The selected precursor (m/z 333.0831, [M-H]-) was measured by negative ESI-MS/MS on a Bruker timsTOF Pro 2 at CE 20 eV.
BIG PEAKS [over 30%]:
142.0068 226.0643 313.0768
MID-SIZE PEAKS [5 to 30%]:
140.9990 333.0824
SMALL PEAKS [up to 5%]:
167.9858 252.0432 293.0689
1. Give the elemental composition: C14H17ClF2N2O3
2. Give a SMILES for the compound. c1c(Cl)ccc(OCC2CCOC2)c1NC(=O)NCC(F)F
